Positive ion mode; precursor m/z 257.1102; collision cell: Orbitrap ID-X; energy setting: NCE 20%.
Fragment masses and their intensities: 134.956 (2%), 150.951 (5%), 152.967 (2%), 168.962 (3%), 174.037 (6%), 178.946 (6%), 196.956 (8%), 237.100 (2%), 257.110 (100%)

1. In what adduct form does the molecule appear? [M+H-H2O]+
2. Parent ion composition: C15H17N2S+
3. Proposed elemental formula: C15H18N2OS
4. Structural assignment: CN(C(=O)c1cc2ccccc2s1)C(CN)C1CC1
